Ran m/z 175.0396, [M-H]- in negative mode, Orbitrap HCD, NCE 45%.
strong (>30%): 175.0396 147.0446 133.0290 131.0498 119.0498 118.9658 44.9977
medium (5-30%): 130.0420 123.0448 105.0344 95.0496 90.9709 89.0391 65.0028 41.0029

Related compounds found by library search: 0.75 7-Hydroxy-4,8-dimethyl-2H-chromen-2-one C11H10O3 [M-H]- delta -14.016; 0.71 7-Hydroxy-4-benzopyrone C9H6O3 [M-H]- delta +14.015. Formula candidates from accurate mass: C8H10F2S (-1.4 ppm), C5H9ClN4O (+2.2 ppm), C10H8O3 (-2.7 ppm), C5H8F4O2 (+4.7 ppm). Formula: C10H8O3. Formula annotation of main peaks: 147.0446 C9H7O2-, 133.0290 C8H5O2-, 131.0498 C9H7O-, 130.0420 C9H6O-, 119.0498 C8H7O-. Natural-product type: Shikimates and Phenylpropanoids / Coumarins. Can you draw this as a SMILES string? Cc1cc(=O)oc2cc(O)ccc12. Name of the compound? 4-methylumbelliferone. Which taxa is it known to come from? Ferula fukanensis.
